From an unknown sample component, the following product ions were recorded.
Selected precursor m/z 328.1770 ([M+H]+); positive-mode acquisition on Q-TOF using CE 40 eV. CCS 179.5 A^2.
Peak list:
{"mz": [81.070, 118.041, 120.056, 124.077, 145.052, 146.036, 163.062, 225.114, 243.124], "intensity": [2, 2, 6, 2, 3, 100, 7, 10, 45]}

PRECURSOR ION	C17H22N5O2+
FRAGMENTS	243.124 C13H15N4O+, 225.114 C13H13N4+, 146.036 C7H4N3O+
FORMULA	C17H21N5O2
GROUPS	amide; imidazole; pyrimidine
SMILES	C=CCNC(=O)C1(NC(=O)c2cn3cccnc3n2)CCCCC1
NAME	N-{1-[(prop-2-en-1-yl)carbamoyl]cyclohexyl}imidazo[1,2-a]pyrimidine-2-carboxamide
